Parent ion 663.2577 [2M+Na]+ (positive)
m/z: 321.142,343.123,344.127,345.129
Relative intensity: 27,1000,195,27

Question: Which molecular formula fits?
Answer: C17H18F2N2O2
Question: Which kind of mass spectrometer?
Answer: Bruker timsTOF Pro 2
Question: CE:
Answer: 20 eV
Question: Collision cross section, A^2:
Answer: 241.7
